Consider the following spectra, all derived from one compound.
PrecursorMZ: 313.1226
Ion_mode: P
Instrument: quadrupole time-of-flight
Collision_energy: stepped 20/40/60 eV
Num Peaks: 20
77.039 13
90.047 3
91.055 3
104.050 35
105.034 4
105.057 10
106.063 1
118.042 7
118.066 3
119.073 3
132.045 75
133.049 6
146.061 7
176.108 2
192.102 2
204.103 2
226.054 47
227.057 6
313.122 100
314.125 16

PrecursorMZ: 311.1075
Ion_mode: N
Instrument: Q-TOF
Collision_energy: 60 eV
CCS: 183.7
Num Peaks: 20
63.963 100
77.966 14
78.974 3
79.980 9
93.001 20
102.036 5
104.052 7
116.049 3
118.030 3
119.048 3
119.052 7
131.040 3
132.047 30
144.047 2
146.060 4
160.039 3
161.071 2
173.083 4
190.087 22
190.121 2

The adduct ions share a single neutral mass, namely 312.1153 from 313.1226 as [M+H]+, 312.1148 from 311.1075 as [M-H]-.
FORMULA	C14H20N2O4S
FRAGMENTS	from the [M+H]+ precursor, 226.054 C10H12NO3S+; 132.045 C8H6NO+; 118.042 C8H6O+; 104.050 C7H6N+; 77.039 C6H5+
SMILES	CCS(=O)(=O)NCc1ccc(C(=O)N2CC(C)(O)C2)cc1
